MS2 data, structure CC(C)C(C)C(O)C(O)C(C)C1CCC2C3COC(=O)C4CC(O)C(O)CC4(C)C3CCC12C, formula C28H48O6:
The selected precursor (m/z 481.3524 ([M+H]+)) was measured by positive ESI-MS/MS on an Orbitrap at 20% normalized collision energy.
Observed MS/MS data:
strong (>30%): 71.0853 [C5H11+] 95.0853 [C7H11+] 113.0955 [C7H13O+] 315.2317 [C21H31O2+]
